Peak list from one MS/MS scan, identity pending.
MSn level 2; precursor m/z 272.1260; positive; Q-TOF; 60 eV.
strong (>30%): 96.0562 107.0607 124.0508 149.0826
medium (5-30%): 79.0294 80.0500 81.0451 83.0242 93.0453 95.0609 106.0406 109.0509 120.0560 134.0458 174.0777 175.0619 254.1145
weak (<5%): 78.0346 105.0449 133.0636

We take [M+H]+, so the intact neutral weighs 272.1260 - 1.0073 = 271.1187 Da.
formula_candidates=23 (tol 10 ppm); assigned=C12H13N7O; error=+2.1 ppm; rdbe=10
Can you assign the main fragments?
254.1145 C12H12N7+, loss of water (H2O)
175.0619 C8H7N4O+, loss of C4H7N3
174.0777 C8H8N5+, loss of C4H6N2O
149.0826 C7H9N4+, loss of C5H5N3O
124.0508 C5H6N3O+, loss of C7H8N4
106.0406 C5H4N3+, loss of C7H10N4O
96.0562 C4H6N3+, loss of C8H8N4O
Observed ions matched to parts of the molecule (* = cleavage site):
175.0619 *C(=O)c1nc2nc(C)cc(C)n2n1
149.0826 *c1nc2nc(C)cc(C)n2n1
124.0508 *C(=O)Nc1ccn(C)n1
96.0562 *Nc1ccn(C)n1
The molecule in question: 5,7-dimethyl-N-(1-methyl-1H-pyrazol-3-yl)-[1,2,4]triazolo[1,5-a]pyrimidine-2-carboxamide (C12H13N7O), SMILES Cc1cc(C)n2nc(C(=O)Nc3ccn(C)n3)nc2n1.
